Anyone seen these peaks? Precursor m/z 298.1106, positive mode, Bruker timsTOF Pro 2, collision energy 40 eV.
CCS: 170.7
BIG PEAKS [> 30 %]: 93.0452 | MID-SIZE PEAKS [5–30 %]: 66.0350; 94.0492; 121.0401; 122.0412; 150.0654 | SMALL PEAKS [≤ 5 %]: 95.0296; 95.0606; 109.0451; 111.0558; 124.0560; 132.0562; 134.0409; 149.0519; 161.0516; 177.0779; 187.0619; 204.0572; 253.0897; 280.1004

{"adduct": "[M+H]+", "formula": "C15H12FN5O", "smiles": "Cc1cnc(C(=O)Nc2cnn(-c3ccccc3F)c2)cn1"}
